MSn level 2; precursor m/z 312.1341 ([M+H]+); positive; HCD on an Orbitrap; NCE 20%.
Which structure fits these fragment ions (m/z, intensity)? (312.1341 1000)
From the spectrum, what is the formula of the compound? C17H17N3O3. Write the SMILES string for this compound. COc1cc(Nc2ncnc3ccccc23)cc(OC)c1OC.
